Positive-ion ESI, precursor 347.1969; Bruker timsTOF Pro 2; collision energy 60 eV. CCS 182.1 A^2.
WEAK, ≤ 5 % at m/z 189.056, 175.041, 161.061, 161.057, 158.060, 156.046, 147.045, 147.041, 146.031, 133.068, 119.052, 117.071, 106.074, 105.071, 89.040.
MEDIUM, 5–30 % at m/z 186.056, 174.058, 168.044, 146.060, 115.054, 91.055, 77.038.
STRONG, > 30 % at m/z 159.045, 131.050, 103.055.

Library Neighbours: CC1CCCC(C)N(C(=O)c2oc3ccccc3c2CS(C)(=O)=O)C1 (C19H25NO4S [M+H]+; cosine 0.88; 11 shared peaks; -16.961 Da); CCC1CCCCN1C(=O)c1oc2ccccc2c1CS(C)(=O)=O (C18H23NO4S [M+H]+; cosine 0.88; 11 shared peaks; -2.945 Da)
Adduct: [M+H]+
Neutral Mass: 346.1893
Formula: C19H26N2O4
Diagnostic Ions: 77.038 = phenyl
Smiles: CCN(CC(=O)NC(C)(C)C)C(=O)c1oc2ccccc2c1COC
